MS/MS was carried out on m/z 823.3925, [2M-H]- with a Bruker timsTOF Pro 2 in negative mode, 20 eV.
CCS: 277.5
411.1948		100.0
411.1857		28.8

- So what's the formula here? C23H28N2O5
- Annotated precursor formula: C46H55N4O10-
